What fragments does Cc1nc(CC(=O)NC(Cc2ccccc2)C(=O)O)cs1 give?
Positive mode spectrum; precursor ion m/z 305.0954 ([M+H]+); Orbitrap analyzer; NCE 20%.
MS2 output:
Abundant (>30%):
259.090; 305.096
Less abundant (5-30%):
112.022; 120.081; 140.016; 158.027; 166.086
Low abundance (<5%):
287.085
